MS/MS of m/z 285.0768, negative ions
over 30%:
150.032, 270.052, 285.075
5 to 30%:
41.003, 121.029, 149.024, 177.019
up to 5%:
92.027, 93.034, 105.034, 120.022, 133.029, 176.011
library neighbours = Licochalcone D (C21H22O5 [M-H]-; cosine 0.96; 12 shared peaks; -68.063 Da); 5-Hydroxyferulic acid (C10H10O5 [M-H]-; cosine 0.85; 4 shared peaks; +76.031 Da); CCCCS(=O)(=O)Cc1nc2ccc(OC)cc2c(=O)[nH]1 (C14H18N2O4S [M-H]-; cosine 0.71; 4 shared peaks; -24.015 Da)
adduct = [M-H]-
formula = C16H14O5
rdbe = 10
name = Licochalcone B
smiles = COc1c(C=CC(=O)c2ccc(O)cc2)ccc(O)c1O
main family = Fabaceae
instrument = Orbitrap ID-X, MSn scans merged into one pseudo-MS2
collision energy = merged NCE 20/30/40/60
